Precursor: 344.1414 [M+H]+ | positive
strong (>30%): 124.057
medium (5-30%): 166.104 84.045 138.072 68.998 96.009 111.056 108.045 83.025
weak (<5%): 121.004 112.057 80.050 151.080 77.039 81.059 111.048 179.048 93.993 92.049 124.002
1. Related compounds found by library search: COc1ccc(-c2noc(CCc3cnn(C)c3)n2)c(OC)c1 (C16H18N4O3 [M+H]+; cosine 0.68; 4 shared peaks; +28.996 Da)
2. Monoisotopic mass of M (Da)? 343.1332
3. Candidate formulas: C16H23FNO4P (-2.2 ppm), C18H18FN3O3 (+2.6 ppm), C14H17N9S (+4.0 ppm), C9H23FN7O2PS (-4.2 ppm), C13H16F3N7O (-7.9 ppm); 60 CHNOPSFCl formulas within 10 ppm
4. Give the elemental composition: C18H18FN3O3
5. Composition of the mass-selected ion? C18H19FN3O3+
6. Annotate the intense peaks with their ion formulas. 166.104 C10H13FN+; 151.080 C9H10FN+; 124.057 C7H7FN+; 111.056 C5H7N2O+
7. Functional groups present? amide, benzene ring, pyrimidine, aryl fluoride
8. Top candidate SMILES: CC1(C)CN(C(=O)c2c[nH]c(=O)n(C3CC3)c2=O)c2cc(F)ccc21
9. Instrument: Bruker timsTOF Pro 2
10. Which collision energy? 60 eV
11. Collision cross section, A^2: 180.4
